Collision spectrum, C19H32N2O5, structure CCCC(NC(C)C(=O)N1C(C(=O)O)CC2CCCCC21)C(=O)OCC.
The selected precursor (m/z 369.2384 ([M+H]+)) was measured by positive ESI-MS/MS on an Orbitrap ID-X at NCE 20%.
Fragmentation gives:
MAJOR (>30%): 172.133 [C9H18NO2+] | MODERATE (5-30%): 170.118 [C9H16NO2+]; 295.203 [C16H27N2O3+]; 369.240 [C19H33N2O5+] | MINOR (<5%): 98.096 [C6H12N+]
